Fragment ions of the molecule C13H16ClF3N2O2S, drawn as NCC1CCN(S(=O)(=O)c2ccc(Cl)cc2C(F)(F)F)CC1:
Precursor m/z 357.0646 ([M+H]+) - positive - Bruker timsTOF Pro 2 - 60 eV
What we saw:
82.0660=7.4 C5H8N+; 84.0811=2.2 C5H10N+; 96.0813=9.7 C6H10N+; 134.0405=2.7; 135.9957=2.9; 144.0185=6.6 C7H3F3+; 147.9890=9.0; 151.9908=2.5; 169.0090=2.8; 175.9839=11.7; 178.9876=100.0 C7H3ClF3+; 242.9498=2.3 C7H3ClF3O2S+
